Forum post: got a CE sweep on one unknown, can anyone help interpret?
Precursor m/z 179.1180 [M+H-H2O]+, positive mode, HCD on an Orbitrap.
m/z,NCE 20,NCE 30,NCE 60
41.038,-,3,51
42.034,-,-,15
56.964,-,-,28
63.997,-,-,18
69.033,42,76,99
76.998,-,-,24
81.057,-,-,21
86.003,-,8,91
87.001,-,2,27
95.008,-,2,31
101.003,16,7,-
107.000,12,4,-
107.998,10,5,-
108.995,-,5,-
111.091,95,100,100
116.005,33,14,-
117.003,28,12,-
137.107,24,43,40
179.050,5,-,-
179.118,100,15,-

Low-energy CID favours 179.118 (C10H15N2O+), whereas high-energy CID favours 111.091 (C6H11N2+).
Question: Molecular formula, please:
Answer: C10H16N2O2
Question: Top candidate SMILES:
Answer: Cc1nn(C(C)CC(=O)O)c(C)c1C
